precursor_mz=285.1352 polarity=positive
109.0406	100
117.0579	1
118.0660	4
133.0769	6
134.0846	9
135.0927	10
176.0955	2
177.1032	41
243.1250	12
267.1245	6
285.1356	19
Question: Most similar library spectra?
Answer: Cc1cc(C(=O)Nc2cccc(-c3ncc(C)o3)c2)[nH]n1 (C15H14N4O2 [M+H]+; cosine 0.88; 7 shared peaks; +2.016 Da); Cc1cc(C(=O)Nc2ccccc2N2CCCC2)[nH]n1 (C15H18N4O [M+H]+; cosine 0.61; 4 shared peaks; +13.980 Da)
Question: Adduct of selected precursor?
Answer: [M+H]+
Question: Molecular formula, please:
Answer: C15H16N4O2
Question: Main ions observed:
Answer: 243.1250 C13H15N4O+; 177.1032 C10H13N2O+; 135.0927 C8H11N2+; 134.0846 C8H10N2+; 109.0406 C5H5N2O+
Question: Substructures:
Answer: amide; benzene ring; pyrazole
Question: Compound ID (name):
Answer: N-(1-acetyl-2,3-dihydro-1H-indol-5-yl)-3-methyl-1H-pyrazole-5-carboxamide
Question: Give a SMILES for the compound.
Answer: CC(=O)N1CCc2cc(NC(=O)c3cc(C)n[nH]3)ccc21
Question: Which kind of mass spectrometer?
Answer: Bruker timsTOF Pro 2
Question: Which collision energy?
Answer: stepped 20/40/60 eV
Question: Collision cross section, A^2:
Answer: 170.7
